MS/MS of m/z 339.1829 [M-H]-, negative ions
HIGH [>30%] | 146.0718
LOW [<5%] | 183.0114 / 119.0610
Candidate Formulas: C11H26ClFN8O (-0.1 ppm), C19H24N4O2 (+0.7 ppm), C9H22F2N10O2 (+1.9 ppm), C18H28O6 (+4.7 ppm); 19 CHNOPSFCl formulas within 5 ppm
Formula: C19H24N4O2
Fragments: 146.0718 C8H8N3-
Groups: urea; pyridine; imidazole
Smiles: Cc1cc(NC(=O)NC2C3CCOC3C23CCCC3)cn2ccnc12
Instrument: Orbitrap ID-X
Collision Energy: 60% (normalized)
